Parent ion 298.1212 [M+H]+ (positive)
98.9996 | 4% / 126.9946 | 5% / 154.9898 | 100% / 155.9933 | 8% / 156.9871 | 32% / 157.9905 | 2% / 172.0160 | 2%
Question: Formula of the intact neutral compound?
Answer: C15H20ClNO3
Question: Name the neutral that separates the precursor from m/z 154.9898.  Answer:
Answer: C8H17NO
Question: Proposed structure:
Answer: CC(C)Oc1ccc(C(=O)NC2CC(C)(O)C2)c(Cl)c1
Question: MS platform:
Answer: Bruker timsTOF Pro 2
Question: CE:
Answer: 40 eV
Question: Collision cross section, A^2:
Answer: 172.4
